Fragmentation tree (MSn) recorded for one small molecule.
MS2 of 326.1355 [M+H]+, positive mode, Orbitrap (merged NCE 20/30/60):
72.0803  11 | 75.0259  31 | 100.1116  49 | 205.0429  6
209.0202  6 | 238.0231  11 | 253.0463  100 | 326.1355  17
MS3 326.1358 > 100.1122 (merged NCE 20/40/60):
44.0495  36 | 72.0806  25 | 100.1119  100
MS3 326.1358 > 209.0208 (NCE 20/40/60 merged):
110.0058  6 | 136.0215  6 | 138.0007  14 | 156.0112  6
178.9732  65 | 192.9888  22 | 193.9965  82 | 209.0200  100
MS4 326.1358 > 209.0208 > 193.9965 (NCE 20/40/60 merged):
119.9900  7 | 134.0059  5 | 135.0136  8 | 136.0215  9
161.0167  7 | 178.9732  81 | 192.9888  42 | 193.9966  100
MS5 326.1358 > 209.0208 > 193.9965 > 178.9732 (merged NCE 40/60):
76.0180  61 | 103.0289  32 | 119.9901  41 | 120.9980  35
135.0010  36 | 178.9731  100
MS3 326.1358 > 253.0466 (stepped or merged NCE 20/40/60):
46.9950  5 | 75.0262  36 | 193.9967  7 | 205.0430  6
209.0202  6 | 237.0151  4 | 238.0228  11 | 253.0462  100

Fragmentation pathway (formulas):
C15H24N3OS2+ -(C9H10N2OS2)-> C6H14N+
C15H24N3OS2+ -(C6H15NO)-> C9H9N2S2+ -(CH3)-> C8H6N2S2+ -(CH3)-> C7H3N2S2+
C15H24N3OS2+ -(C4H11N)-> C11H13N2OS2+
Question: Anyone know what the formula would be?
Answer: C15H23N3OS2
Question: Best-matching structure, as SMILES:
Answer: C(C)N(CC)CCOc1nc(SC)nc2sc(C)c(C)c12
